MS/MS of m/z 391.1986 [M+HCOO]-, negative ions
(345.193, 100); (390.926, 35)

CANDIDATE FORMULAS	C18H26N4O3 (-0.3 ppm), C10H28ClFN8O2 (-1.1 ppm), C13H29F3N4OS (-2.9 ppm), C13H26F4N4O2 (+3.5 ppm), C15H27FN4O4 (-3.6 ppm); 16 CHNOPSFCl formulas within 5 ppm
FORMULA	C18H26N4O3
PRECURSOR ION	C19H27N4O5-
INSTRUMENT	Orbitrap ID-X
COLLISION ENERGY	NCE 20
